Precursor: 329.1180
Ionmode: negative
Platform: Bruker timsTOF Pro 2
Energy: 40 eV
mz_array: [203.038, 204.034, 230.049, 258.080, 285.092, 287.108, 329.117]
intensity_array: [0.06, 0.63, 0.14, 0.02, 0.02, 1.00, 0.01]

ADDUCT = [M-H]-
FORMULA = C17H19ClN4O
SMILES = CC(=O)N1CCC(Nc2cc(-c3cccc(Cl)c3)ncn2)CC1
